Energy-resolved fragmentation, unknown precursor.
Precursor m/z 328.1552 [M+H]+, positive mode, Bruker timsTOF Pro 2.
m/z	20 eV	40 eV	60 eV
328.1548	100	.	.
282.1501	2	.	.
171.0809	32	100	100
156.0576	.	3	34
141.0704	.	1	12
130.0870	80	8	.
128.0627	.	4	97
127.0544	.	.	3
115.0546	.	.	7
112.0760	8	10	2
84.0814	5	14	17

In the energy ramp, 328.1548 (C19H22NO4+) starts as the base peak and 171.0809 (C12H11O+) ends as it.
1. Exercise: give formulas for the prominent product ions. 171.0809 C12H11O+; 156.0576 C11H8O+; 141.0704 C11H9+; 130.0870 C6H12NO2+; 128.0627 C10H8+; 112.0760 C6H10NO+; 84.0814 C5H10N+
2. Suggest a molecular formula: C19H21NO4
3. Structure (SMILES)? COc1ccc2cccc(CC(=O)N3CCC(C)(C(=O)O)C3)c2c1
